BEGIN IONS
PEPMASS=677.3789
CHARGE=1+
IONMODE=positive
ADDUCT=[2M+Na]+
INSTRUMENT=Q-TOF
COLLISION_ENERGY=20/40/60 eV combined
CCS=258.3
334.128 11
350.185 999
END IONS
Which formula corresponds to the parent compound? C19H25N3O2
Elemental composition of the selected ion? C38H50N6NaO4+
For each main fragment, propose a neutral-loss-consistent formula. 350.185 C19H25N3NaO2+
